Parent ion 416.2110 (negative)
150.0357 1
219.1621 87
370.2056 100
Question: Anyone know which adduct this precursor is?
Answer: [M+HCOO]-
Question: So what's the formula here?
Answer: C20H26FN5O
Question: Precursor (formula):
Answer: C21H27FN5O3-
Question: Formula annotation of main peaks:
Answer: 370.2056 C20H25FN5O-
Question: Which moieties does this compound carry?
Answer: urea, benzene ring, piperazine, pyrimidine, aryl fluoride
Question: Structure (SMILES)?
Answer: Cc1cc(N2CCN(C(=O)NCc3ccc(F)cc3)CC2)nc(C(C)C)n1
Question: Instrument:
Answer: Bruker timsTOF Pro 2
Question: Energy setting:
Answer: 20 eV
Question: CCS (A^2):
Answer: 213.0
